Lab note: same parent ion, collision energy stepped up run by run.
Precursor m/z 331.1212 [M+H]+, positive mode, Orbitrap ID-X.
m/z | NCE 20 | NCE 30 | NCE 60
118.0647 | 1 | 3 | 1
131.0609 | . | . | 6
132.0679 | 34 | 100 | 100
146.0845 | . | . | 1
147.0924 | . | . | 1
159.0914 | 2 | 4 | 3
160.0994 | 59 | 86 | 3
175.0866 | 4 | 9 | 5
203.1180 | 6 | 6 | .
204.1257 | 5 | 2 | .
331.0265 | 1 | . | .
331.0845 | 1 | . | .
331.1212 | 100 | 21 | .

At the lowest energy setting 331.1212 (C18H20ClN2O2+) is the base peak; at the highest, 132.0679 (C8H8N2+) is.
Q: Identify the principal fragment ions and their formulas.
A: 160.0994 C10H12N2+, 132.0679 C8H8N2+
Q: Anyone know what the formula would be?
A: C18H19ClN2O2
Q: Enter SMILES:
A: c1cc(OCc2nc3ccccc3n2CCOCC)ccc1Cl
